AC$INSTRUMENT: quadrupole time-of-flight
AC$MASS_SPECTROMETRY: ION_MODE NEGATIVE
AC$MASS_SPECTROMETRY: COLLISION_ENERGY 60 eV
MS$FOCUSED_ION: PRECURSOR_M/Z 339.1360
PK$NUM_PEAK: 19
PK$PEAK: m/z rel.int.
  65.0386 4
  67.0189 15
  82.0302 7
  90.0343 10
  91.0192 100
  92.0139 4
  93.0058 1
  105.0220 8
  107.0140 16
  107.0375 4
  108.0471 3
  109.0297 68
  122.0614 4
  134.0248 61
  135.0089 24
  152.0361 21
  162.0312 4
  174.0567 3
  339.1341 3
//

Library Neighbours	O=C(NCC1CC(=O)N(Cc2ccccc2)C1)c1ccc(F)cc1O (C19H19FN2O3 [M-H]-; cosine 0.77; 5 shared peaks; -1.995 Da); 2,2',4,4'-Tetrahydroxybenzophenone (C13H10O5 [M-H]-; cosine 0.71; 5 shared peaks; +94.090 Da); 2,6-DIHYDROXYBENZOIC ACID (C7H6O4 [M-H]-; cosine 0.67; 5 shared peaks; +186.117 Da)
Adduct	[M-H]-
Formula	C19H20N2O4
Smiles	O=C(NCC1CC(=O)N(Cc2ccccc2)C1)c1ccc(O)cc1O
Name	N-[(1-benzyl-5-oxopyrrolidin-3-yl)methyl]-2,4-dihydroxybenzamide
